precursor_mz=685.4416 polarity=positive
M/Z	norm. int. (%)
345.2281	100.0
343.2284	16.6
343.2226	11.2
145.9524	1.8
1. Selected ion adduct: [2M+Na]+
2. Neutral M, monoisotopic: 331.2260
3. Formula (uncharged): C19H29N3O2
4. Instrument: Bruker timsTOF Pro 2
5. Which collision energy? 20 eV
6. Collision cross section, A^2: 254.6
